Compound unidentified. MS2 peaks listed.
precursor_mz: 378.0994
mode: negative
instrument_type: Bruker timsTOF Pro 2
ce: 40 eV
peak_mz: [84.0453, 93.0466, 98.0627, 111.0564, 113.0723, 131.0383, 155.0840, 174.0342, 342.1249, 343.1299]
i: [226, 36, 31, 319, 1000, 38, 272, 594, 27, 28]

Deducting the [M+Cl]- adduct from the precursor gives 378.0994 - 34.9694 = 343.1300 Da.
Even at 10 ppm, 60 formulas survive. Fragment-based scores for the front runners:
C10H19F2N5O6 -1.0 ppm, 100%
C13H21N5O4S -4.2 ppm, 100%
C21H17N3O2 -6.1 ppm, 100%
Tie-break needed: C13H21N5O4S = C21H17N3O2 on fragment coverage. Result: C13H21N5O4S (-4.2 ppm, RDBE 6).
Which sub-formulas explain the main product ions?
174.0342 C5H8N3O2S-, loss of C8H13ClN2O2
155.0840 C7H11N2O2-, loss of C6H10ClN3O2S
113.0723 C5H9N2O-, loss of C8H12ClN3O3S
111.0564 C5H7N2O-, loss of C8H14ClN3O3S
98.0627 C5H8NO-, loss of C8H13ClN4O3S
93.0466 C5H5N2-, loss of C8H16ClN3O4S
84.0453 C4H6NO-, loss of C9H15ClN4O3S
Cleaved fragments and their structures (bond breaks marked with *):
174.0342 *NS(=O)(=O)c1cn(C)c(C)n1
155.0840 *CC(=O)NC1CN(C(C)=O)C1
113.0723 *NC1CN(C(C)=O)C1
111.0564 *NC1CN(C(C)=O)C1
These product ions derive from CC(=O)N1CC(NC(=O)CCNS(=O)(=O)c2cn(C)c(C)n2)C1, molecular formula C13H21N5O4S.
